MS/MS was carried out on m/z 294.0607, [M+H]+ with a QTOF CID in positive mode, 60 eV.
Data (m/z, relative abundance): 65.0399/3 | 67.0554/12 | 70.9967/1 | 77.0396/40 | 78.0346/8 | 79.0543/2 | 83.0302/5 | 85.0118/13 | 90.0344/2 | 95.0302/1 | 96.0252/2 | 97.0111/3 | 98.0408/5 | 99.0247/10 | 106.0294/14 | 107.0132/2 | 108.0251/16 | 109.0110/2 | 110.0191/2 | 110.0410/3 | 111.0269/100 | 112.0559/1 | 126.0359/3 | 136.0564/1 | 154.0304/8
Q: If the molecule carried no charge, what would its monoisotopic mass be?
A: 293.0522
Q: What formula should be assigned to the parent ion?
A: C14H13FNO3S+
Q: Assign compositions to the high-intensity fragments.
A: 154.0304 C7H5FNO2+, 110.0410 C6H5FN+, 108.0251 C6H3FN+, 97.0111 C5H5S+
Q: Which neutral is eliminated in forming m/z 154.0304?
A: C7H8OS
Q: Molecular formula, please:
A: C14H12FNO3S
Q: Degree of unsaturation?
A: 9
Q: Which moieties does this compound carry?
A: carboxylic acid; amide; benzene ring; thiophene; aryl fluoride
Q: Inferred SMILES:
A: CC(C(=O)Nc1cc(C(=O)O)ccc1F)c1ccsc1
